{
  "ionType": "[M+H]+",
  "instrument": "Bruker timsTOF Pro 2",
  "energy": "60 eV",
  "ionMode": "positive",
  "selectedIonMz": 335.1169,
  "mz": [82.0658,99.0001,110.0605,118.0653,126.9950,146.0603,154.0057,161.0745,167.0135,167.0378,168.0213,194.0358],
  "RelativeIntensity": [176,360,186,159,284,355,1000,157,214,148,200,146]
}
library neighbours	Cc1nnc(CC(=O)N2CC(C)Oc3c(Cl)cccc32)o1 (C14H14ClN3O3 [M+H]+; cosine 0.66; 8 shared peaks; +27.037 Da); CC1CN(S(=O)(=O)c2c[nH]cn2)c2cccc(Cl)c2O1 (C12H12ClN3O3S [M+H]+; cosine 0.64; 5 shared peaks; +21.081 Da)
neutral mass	334.1084
formula	C17H19ClN2O3
precursor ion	C17H20ClN2O3+
fragments	168.0213 C8H7ClNO+, 154.0057 C7H5ClNO+, 146.0603 C9H8NO+, 126.9950 C6H4ClO+, 118.0653 C8H8N+, 110.0605 C6H8NO+, 99.0001 C5H4Cl+, 82.0658 C5H8N+
smiles	Cc1nc(C(C)C)oc1C(=O)N1CC(C)Oc2c(Cl)cccc21
